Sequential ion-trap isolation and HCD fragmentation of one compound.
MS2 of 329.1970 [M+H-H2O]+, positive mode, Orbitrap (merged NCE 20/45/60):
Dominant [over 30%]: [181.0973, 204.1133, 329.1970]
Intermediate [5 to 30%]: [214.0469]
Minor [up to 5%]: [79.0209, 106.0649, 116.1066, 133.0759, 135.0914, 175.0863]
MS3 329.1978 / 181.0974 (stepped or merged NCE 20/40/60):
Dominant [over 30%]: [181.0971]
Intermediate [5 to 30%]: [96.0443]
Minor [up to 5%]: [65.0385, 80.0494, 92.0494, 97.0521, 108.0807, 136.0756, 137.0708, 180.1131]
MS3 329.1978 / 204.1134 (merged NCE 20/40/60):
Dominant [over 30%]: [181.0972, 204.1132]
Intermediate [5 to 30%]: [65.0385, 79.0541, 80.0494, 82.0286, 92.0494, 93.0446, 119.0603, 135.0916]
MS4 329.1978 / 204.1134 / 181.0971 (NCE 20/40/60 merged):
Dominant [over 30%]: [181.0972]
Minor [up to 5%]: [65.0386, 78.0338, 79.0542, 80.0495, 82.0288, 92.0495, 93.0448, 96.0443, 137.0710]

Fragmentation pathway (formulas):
C18H25N4O2+, minus C9H12N2 gives C9H13N2O2+
C18H25N4O2+, minus C7H11NO gives C11H14N3O+
{"formula": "C18H26N4O3", "smiles": "C(=O)(Nc1ccc(N2CCOCC2)cn1)C1(NC(C)=O)CCCCC1"}
